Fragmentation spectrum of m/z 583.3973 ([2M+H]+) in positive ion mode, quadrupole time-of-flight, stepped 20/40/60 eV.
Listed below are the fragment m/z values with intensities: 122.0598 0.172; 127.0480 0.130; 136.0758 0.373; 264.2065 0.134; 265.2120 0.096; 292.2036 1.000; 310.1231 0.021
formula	C16H25N3O2
smiles	CC(C)CC1C(=O)NCCN1C(=O)c1cc[nH]c1C(C)C
